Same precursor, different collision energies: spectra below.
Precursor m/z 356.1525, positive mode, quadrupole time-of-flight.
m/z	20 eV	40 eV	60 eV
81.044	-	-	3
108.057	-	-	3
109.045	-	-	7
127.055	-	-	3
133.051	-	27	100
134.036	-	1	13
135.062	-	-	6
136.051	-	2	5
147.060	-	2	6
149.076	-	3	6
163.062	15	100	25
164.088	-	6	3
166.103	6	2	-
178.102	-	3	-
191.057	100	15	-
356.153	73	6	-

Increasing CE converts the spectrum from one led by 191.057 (C8H7N4O2+) to one led by 133.051 (C6H5N4+).
1. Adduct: [M+H]+
2. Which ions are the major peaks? 191.057 C8H7N4O2+; 133.051 C6H5N4+
3. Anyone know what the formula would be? C18H18FN5O2
4. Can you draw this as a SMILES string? Cn1ncc2c(=O)n(CC(=O)N3CCc4cccc(F)c4C3C)cnc21
